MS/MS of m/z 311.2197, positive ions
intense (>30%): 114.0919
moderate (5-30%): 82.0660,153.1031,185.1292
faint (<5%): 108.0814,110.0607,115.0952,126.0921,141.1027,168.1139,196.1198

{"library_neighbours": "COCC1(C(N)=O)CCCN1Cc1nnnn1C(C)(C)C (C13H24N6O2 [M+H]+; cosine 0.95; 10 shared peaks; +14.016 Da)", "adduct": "[M+H]+", "neutral_mass": "310.2117", "formula": "C14H26N6O2", "precursor_ion": "C14H27N6O2+", "groups": "amide, methoxy, tertiary amine, pyrrolidine", "smiles": "CNC(=O)C1(COC)CCCN1Cc1nnnn1C(C)(C)C", "instrument": "Bruker timsTOF Pro 2", "collision_energy": "40 eV", "ccs": "172.8"}
